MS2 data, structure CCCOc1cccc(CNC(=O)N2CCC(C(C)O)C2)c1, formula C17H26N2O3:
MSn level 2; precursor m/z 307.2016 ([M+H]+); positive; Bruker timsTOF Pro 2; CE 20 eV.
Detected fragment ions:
98.097 37 C6H12N+
116.108 100 C6H14NO+
142.087 14 C7H12NO2+
149.097 22 C10H13O+
289.192 3 C17H25N2O2+
307.202 90 C17H27N2O3+
